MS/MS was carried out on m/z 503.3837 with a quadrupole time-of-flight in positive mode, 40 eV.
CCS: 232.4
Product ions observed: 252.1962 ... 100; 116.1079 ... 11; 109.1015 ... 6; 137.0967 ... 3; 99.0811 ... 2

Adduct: [2M+H]+
Formula: C15H25NO2
Smiles: O=C(NC1CCCOCC1)C1CC2CCC1CC2
